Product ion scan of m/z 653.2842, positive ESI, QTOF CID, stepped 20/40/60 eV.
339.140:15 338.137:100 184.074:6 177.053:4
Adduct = [2M+Na]+
Formula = C18H21NO4
Fragments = 338.137 C18H21NNaO4+, 184.074 C10H11NNaO+, 177.053 C8H10NaO3+
Groups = carboxylic acid, amide, benzene ring, furan
Smiles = CC(NC(=O)CC1(C(=O)O)CCCC1)c1cc2ccccc2o1
